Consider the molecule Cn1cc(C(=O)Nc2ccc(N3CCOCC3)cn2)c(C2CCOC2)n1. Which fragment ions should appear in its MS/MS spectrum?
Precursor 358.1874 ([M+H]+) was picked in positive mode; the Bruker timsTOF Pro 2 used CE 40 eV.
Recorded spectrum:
92.050 209 (C6H6N+)
95.061 92 (C5H7N2+)
106.065 36 (C7H8N+)
118.053 29 (C7H6N2+)
123.056 107 (C6H7N2O+)
123.092 265 (C7H11N2+)
133.077 936 (C8H9N2+)
135.092 44 (C8H11N2+)
149.071 39 (C8H9N2O+)
151.087 999 (C8H11N2O+)
161.071 104 (C9H9N2O+)
163.087 56 (C9H11N2O+)
179.082 272 (C9H11N2O2+)
192.113 28 (C10H14N3O+)
296.150 33 (C16H18N5O+)
340.177 149 (C18H22N5O2+)
Ion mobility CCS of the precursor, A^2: 188.0
